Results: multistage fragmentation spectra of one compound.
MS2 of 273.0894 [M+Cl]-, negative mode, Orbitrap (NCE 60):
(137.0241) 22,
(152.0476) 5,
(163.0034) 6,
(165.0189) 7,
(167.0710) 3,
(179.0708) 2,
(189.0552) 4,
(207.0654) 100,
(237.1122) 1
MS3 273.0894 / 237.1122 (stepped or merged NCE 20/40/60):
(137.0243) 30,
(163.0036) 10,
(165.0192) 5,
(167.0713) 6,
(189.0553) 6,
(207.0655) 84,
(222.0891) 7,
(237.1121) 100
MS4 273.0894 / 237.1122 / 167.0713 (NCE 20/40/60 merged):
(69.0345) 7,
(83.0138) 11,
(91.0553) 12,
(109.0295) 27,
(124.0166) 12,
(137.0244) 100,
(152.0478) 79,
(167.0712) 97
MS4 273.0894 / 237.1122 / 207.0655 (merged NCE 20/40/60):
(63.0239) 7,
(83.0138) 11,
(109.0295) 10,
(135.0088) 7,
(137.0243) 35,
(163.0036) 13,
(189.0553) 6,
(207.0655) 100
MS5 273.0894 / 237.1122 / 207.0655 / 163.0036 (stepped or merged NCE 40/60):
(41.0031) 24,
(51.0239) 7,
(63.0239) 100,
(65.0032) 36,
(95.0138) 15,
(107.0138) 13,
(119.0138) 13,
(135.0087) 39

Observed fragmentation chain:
C13H18ClO4-, minus ClH gives C13H17O4-, minus C4H6O gives C9H11O3-
C13H18ClO4-, minus ClH gives C13H17O4-, minus C2H6 gives C11H11O4-, minus C3H8 gives C8H3O4-
1. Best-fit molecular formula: C13H18O4
2. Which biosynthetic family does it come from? Polyketides / Phloroglucinols / Acyl phloroglucinols
3. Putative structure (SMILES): CCCC(=O)c1c(OC)cc(O)c(CC)c1O
4. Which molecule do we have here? Deoxyphomalone
5. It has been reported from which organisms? Leptosphaeria etheridgei
